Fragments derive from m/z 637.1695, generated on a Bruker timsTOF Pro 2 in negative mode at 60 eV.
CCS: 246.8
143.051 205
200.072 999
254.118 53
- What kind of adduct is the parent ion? [2M-H]-
- Provide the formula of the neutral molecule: C16H17NO4S
- Proper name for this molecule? N-(1,1-dioxo-1lambda6-thiolan-3-yl)-3-hydroxy-N-methylnaphthalene-2-carboxamide
- Compound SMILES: CN(C(=O)c1cc2ccccc2cc1O)C1CCS(=O)(=O)C1
